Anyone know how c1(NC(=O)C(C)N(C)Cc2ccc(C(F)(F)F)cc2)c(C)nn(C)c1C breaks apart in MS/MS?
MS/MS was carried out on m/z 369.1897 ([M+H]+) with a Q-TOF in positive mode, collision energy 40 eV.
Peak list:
109.0764,4 [C6H9N2+] 126.1028,4 [C6H12N3+] 152.1185,5 [C8H14N3+] 159.0422,100 [C8H6F3+] 180.1134,4 [C9H14N3O+] 216.1001,82 [C11H13F3N+]
